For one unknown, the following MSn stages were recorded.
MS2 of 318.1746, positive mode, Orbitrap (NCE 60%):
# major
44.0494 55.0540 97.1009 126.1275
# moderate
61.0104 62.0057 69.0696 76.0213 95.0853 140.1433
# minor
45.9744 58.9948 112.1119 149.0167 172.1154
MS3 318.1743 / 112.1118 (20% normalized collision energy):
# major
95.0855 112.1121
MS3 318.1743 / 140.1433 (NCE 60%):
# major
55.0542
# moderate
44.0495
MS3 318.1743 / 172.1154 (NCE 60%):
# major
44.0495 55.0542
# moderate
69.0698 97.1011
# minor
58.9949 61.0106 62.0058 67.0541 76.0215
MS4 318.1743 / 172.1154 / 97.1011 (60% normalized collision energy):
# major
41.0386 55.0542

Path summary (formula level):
C16H24N5S+, minus C9H10N4S gives C7H14N+
C16H24N5S+, minus C7H6N4S gives C9H18N+
C16H24N5S+, minus C7H6N4 gives C9H18NS+, minus C2H5NS gives C7H13+
adduct	[M+H]+
formula	C16H23N5S
smiles	c1ccc(-n2nnnc2SCCNCC2CCCCC2)cc1
